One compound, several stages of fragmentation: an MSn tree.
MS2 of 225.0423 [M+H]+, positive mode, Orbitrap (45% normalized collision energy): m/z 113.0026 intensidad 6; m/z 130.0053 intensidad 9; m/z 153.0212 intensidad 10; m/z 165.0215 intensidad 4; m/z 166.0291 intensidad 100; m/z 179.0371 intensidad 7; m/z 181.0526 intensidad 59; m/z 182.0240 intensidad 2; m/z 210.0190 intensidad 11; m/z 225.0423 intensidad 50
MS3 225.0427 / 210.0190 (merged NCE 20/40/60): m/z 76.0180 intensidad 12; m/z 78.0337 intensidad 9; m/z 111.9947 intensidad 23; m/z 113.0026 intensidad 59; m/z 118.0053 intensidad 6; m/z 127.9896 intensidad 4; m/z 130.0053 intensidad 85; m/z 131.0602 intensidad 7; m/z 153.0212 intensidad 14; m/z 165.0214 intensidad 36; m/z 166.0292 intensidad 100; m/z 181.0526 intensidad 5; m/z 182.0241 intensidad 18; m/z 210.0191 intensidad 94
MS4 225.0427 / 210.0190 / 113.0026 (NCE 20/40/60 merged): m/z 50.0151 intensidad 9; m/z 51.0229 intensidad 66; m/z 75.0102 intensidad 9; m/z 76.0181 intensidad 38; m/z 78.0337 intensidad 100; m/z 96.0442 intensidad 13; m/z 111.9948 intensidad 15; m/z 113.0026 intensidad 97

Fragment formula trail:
C10H10ClN2O2+, minus CH3 gives C9H7ClN2O2+
Neutral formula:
C10H9ClN2O2
Which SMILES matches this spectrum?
CCc1nc2ccc(Cl)cn2c1C(=O)O
